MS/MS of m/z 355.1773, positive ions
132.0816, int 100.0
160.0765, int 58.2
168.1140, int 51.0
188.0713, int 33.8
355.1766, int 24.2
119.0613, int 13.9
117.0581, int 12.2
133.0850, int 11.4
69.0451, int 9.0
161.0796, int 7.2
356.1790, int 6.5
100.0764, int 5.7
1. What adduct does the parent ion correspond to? [M+H]+
2. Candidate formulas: C17H27N2O4P (-2.3 ppm), C19H22N4O3 (+2.4 ppm), C10H27N8O2PS (-4.3 ppm), C17H21F3N4O (+9.3 ppm); 52 CHNOPSFCl formulas within 10 ppm
3. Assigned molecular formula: C19H22N4O3
4. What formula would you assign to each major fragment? 188.0713 C11H10NO2+, 168.1140 C8H14N3O+, 160.0765 C10H10NO+, 132.0816 C9H10N+, 119.0613 C7H7N2+
5. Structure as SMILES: COC1CC(c2ncc[nH]2)N(C(=O)CN2C(=O)CCc3ccccc32)C1
6. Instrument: Bruker timsTOF Pro 2
7. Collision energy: stepped 20/40/60 eV
8. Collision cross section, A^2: 182.8
